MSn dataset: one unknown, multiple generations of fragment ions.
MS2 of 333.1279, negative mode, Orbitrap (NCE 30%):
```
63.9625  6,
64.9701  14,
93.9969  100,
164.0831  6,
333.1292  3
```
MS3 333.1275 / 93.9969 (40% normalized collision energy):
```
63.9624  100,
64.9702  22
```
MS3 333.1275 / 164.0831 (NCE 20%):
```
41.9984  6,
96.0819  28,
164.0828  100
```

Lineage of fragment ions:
C17H21N2O3S-, minus C16H17NO gives CH4NO2S-
Ionized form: [M-H]-
Neutral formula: C17H22N2O3S
Structure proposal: CNS(=O)(=O)C1CCN(C(=O)c2ccc3c(c2)CCC=C3)CC1
